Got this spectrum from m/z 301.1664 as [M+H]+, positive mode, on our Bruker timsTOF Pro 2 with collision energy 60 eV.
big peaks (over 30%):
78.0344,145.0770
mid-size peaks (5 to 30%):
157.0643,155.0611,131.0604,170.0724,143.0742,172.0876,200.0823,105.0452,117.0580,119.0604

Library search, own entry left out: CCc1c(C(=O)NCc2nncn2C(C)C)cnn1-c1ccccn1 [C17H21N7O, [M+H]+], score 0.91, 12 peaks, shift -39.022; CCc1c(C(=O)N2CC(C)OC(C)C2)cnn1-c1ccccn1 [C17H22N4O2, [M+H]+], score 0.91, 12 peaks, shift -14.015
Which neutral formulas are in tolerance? C16H20N4O2 (+1.7 ppm), C12H25FO7 (+2.3 ppm), C15H24O6 (+6.1 ppm), C8H25ClN8S (-6.7 ppm); 26 CHNOPSFCl formulas within 10 ppm
Anyone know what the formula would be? C16H20N4O2
Which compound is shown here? 5-ethyl-N-[(oxolan-2-yl)methyl]-1-(pyridin-2-yl)-1H-pyrazole-4-carboxamide
What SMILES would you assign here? c1cccnc1-n1ncc(C(=O)NCC2CCCO2)c1CC
